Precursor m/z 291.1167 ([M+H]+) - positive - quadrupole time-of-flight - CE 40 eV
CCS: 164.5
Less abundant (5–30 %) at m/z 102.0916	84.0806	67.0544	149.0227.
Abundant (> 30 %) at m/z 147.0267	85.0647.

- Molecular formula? C15H18N2O2S
- Functional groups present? urea; benzene ring; thiophene
- Inferred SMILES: O=C(NCc1csc2ccccc12)NCC1CCCO1
- Name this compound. 1-[(1-benzothiophen-3-yl)methyl]-3-[(oxolan-2-yl)methyl]urea
